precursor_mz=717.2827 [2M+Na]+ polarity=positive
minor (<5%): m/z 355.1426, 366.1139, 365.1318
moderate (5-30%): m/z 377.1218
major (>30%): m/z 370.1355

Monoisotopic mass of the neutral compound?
347.1457
What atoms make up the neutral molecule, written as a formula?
C15H20F3N3O3
Instrument:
Bruker timsTOF Pro 2
Collision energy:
20 eV
Collision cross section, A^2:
251.9
